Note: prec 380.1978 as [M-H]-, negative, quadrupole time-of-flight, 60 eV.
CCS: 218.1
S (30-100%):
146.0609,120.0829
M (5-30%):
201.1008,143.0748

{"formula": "C22H27N3O3", "fragments": "146.0609 C9H8NO-; 143.0748 C10H9N-; 120.0829 C8H10N-", "rdbe": "11", "groups": "carboxylic acid; amide; tertiary amine; benzene ring; piperazine", "smiles": "Cc1cccc(C)c1NC(=O)CN1CCN(Cc2cccc(C(=O)O)c2)CC1"}
